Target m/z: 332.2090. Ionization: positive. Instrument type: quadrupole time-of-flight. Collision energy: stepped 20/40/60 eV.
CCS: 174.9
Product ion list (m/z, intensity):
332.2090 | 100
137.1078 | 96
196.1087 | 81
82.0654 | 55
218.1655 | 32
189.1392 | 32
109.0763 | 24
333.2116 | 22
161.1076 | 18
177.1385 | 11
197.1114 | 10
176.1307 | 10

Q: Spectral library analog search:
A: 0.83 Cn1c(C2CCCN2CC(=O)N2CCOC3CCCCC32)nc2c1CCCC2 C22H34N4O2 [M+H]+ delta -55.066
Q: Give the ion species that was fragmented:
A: [M+H]+
Q: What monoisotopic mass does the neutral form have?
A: 331.2008
Q: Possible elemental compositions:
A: C12H28F3N5S (-0.1 ppm), C14H26FN5O3 (-0.7 ppm), C17H25N5O2 (+2.7 ppm), C12H25F4N5O (+6.6 ppm), C22H25N3 (-9.4 ppm); 16 CHNOPSFCl formulas within 10 ppm
Q: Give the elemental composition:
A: C17H25N5O2
Q: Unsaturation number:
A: 8
Q: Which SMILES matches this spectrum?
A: COCc1nc(CN2CCCC2c2nc3c(n2C)CCCC3)no1
